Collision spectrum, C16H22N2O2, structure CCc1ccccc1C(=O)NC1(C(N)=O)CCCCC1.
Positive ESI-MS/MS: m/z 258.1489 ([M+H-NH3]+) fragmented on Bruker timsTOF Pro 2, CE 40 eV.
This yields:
77.0391 : 11%; 79.0546 : 16%; 91.0543 : 11%; 103.0544 : 14%; 105.0704 : 51%; 115.0547 : 12%; 133.0649 : 100%
Ion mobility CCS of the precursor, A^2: 158.4
